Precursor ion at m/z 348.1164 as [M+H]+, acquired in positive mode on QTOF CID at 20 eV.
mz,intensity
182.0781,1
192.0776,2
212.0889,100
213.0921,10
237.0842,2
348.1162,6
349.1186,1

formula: C17H15F2N3O3
smiles: Fc1ccc(C2CN(Cc3nnc(-c4ccco4)o3)CCO2)cc1F
